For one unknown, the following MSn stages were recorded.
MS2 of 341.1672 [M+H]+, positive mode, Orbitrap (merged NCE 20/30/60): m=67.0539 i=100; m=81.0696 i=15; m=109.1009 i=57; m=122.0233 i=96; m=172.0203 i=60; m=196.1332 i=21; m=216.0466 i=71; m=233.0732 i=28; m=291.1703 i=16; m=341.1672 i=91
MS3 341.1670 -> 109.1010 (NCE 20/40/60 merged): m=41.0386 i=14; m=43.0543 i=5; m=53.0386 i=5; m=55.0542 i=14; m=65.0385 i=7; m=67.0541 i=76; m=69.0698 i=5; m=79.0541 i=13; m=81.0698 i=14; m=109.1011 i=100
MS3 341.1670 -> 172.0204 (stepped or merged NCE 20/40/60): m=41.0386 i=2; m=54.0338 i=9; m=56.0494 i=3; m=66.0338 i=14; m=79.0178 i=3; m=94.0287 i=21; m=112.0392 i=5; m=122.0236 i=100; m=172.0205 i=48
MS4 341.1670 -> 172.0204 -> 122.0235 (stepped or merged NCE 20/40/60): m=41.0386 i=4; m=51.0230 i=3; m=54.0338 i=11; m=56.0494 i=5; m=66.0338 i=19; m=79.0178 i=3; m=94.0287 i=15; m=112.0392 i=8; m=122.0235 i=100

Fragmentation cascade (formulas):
C17H23F2N2O3+ -(C9H10F2N2O3)-> C8H13+
C17H23F2N2O3+ -(C10H19NO)-> C7H4F2NO2+ -(CF2)-> C6H4NO2+
1. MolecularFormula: C17H22F2N2O3
2. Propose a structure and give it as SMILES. O=C(c1ccc(OC(F)F)nc1)N1CCOC2(CCCCCC2)C1
